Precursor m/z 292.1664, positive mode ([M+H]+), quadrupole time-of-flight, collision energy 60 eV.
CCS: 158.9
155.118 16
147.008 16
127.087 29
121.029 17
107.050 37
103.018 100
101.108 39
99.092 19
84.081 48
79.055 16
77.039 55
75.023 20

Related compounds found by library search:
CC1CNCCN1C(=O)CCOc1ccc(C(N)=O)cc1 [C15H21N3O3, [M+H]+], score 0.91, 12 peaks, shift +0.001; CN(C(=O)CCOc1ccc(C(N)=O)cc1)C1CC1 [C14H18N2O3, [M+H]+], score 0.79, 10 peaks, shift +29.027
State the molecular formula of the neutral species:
C15H21N3O3
Determine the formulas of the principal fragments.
107.050 C7H7O+; 103.018 C7H3O+; 101.108 C5H13N2+; 84.081 C5H10N+; 77.039 C6H5+
Candidate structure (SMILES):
CC1CN(C(=O)CCOc2ccc(C(N)=O)cc2)CCN1
Name:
4-[3-(3-methylpiperazin-1-yl)-3-oxopropoxy]benzamide
